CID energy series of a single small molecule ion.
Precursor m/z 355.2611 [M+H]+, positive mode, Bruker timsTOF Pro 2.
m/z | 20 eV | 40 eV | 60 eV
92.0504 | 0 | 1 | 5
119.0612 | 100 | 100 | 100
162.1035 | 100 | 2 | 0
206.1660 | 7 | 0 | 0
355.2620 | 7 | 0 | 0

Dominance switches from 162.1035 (C9H12N3+) to 119.0612 (C7H7N2+) across the collision energy range.
Elemental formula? C20H30N6. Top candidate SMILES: CCN1CCCC(CN(C)Cc2cc(C#N)n(C)c2)C1c1cnn(C)c1.
